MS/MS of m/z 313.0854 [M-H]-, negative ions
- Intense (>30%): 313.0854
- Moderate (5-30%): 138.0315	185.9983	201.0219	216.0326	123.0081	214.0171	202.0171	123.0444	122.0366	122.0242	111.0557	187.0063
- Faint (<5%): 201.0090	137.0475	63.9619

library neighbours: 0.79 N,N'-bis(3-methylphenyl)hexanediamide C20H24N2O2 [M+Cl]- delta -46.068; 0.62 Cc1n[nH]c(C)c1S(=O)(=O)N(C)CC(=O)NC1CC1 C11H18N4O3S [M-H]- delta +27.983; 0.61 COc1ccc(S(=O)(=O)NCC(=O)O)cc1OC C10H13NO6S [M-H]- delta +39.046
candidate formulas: C11H20FO7P (-1.2 ppm), C13H18N2O5S (-3.1 ppm), C8H17Cl2FN8 (-3.3 ppm), C17H18N2S2 (+4.9 ppm); 33 CHNOPSFCl formulas within 5 ppm
formula: C13H18N2O5S
rdbe: 6
smiles: COc1ccc(S(=O)(=O)NCC(=O)NC2CC2)cc1OC
instrument: Orbitrap ID-X
collision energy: stepped or merged NCE 20/45/60
